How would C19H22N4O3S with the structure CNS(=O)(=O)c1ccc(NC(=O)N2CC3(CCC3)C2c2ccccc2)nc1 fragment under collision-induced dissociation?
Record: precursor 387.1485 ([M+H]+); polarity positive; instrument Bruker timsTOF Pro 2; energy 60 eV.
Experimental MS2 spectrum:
strong (>30%): 78.035 91.055 94.053 115.055 120.033 128.063 129.071 214.029
medium (5-30%): 93.996 116.062 137.036 141.071 142.079 185.002 188.049
Collision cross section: 196.7
